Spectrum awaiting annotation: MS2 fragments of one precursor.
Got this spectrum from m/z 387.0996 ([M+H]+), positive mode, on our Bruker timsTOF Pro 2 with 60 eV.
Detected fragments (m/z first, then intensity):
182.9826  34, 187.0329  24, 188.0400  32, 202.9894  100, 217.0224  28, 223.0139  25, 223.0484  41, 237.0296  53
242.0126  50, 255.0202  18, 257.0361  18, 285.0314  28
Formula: C17H17F3N2O3S
Rdbe: 9
Smiles: Cc1ccc(-c2cc(C(F)(F)F)c(C#N)c(SCC(C)(CO)CO)n2)o1
